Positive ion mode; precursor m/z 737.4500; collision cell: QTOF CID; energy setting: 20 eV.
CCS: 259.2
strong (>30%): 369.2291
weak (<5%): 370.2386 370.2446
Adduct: [2M+H]+
Formula: C21H28N4O2
Precursor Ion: C42H57N8O4+
Fragments: 369.2291 C21H29N4O2+
